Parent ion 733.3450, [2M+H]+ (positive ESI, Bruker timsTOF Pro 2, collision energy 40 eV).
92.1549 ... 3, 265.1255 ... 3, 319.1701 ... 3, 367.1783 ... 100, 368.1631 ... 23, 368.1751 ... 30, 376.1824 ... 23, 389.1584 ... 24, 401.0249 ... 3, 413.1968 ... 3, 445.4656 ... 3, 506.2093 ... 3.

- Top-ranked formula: C20H22N4O3
